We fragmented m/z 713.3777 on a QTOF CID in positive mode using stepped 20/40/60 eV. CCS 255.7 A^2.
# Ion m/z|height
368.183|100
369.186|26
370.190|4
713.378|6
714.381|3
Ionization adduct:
[2M+Na]+
Which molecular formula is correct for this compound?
C20H27NO4
